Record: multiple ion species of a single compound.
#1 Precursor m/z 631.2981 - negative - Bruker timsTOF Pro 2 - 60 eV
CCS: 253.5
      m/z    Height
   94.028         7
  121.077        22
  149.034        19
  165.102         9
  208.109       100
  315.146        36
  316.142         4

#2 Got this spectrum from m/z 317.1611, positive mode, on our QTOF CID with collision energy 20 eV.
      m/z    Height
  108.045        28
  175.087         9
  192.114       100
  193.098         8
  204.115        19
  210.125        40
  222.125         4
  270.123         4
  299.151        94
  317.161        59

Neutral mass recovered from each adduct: 316.1527 from 631.2981 as [2M-H]-; 316.1538 from 317.1611 as [M+H]+.
Question: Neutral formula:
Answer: C16H20N4O3
Question: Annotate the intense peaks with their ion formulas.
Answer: from the [M+H]+ precursor, 299.151 C16H19N4O2+, 210.125 C10H16N3O2+, 204.115 C11H14N3O+, 192.114 C10H14N3O+, 108.045 C6H6NO+
Question: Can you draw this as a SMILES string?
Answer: CC1Cc2c(nn(C)c2C(=O)NCc2ccc(O)nc2)C(C)O1
